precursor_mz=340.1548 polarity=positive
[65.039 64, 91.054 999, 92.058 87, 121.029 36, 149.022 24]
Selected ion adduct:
[M+H]+
Neutral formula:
C20H21NO4
Write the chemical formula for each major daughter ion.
121.029 C7H5O2+, 91.054 C7H7+, 65.039 C5H5+
What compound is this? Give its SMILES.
C1(COCc2ccccc2)CCN(C(=O)c2ccc(C(=O)O)cc2)C1
Instrument:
Bruker timsTOF Pro 2
Collision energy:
60 eV
CCS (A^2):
179.7
